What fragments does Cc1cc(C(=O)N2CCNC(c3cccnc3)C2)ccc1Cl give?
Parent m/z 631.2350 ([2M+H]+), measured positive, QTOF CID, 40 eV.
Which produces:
Minor (≤ 5 %): 196.053 [C10H11ClNO+] | Intermediate (5–30 %): 153.012 [C8H6ClO+] | Dominant (> 30 %): 316.121 [C17H19ClN3O+]
Collision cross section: 247.8
